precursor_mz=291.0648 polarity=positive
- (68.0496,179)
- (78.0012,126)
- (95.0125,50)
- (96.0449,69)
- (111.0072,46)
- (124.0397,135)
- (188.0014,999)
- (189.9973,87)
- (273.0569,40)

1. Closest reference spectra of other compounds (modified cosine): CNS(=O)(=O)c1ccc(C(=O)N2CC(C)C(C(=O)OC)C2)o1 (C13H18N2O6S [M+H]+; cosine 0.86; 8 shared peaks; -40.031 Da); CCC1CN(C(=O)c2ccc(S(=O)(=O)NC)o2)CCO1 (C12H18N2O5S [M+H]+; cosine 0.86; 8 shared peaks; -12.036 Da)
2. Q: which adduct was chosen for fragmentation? [M+H]+
3. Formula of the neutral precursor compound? C10H14N2O6S
4. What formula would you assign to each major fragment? 188.0014 C6H6NO4S+; 124.0397 C6H6NO2+; 96.0449 C5H6NO+; 78.0012 CH4NOS+; 68.0496 C4H6N+
5. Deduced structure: CNS(=O)(=O)c1ccc(C(=O)NCCCC(=O)O)o1
6. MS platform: Bruker timsTOF Pro 2
7. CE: stepped 20/40/60 eV
8. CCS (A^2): 166.4
